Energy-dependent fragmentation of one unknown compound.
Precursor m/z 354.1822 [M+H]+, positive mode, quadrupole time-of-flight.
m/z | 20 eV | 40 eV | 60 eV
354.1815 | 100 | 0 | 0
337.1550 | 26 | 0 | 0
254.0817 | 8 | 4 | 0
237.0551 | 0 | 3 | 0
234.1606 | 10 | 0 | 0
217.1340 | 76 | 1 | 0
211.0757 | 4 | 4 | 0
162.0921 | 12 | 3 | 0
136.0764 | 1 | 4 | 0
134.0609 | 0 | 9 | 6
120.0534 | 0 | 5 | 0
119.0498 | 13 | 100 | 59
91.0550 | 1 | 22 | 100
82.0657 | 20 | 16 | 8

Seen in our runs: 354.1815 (C20H24N3O3+) tops the low-energy scan, 91.0550 (C7H7+) tops the high-energy scan.
- Which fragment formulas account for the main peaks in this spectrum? 337.1550 C20H21N2O3+; 217.1340 C13H17N2O+; 162.0921 C10H12NO+; 119.0498 C8H7O+; 91.0550 C7H7+; 82.0657 C5H8N+
- Write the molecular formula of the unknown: C20H23N3O3
- Tentative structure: NC(=O)c1ccccc1OCc1cccc(C(=O)N2CCC(N)CC2)c1
